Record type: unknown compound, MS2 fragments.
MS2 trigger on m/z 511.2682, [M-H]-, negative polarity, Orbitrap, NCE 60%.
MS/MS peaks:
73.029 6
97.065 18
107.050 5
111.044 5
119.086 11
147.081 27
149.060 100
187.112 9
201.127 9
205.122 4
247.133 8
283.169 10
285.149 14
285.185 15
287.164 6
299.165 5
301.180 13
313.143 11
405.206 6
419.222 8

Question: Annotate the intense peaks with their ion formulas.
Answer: 285.185 C19H25O2-, 285.149 C18H21O3-, 149.060 C9H9O2-, 147.081 C10H11O-, 97.065 C6H9O-
Question: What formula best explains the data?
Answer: C30H40O7
Question: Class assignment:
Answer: Lipids and lipid-like molecules > Prenol lipids
Question: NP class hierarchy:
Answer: Terpenoids / Triterpenoids / Lanostane, Tirucallane and Euphane triterpenoids
Question: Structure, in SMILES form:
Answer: OC(=O)C(C)CC(=O)C=C(C)C1CC(=O)C2(C)C3=C(C(=O)CC12C)C1(C)CCC(=O)C(C)(C)C1CC3O
Question: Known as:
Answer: Ganoderenic Acid D
